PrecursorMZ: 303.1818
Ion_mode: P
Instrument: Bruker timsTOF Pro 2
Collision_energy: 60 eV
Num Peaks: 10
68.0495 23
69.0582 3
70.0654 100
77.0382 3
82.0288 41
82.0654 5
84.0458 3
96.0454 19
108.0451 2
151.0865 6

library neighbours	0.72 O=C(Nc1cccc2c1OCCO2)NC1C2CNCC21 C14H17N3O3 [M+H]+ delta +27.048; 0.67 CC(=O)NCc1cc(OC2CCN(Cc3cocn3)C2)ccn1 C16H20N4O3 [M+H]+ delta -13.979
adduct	[M+H]+
formula	C16H22N4O2
fragments	151.0865 C8H11N2O+, 96.0454 C5H6NO+, 82.0288 C4H4NO+, 70.0654 C4H8N+, 68.0495 C4H6N+
smiles	CN(C)Cc1cc(OC2CCN(Cc3cocn3)C2)ccn1
name	dimethyl({[4-({1-[(1,3-oxazol-4-yl)methyl]pyrrolidin-3-yl}oxy)pyridin-2-yl]methyl})amine
